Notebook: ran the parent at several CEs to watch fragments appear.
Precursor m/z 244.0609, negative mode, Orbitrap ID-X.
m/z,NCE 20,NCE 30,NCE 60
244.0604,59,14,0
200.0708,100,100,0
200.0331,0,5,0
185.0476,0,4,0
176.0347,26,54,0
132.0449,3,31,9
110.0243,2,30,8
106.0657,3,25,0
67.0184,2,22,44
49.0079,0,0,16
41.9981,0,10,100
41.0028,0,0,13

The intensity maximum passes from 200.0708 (C12H10NO2-) at low energy to 41.9981 (CNO-) at high energy.
ADDUCT: [M-H]-
FRAGMENTS: 200.0708 C12H10NO2-, 176.0347 C9H6NO3-, 132.0449 C8H6NO-, 110.0243 C5H4NO2-, 106.0657 C7H8N-, 67.0184 C4H3O-, 49.0079 C4H-, 41.9981 CNO-
FORMULA: C13H11NO4
SMILES: Cc1ccc(C(=O)O)cc1NC(=O)c1ccco1
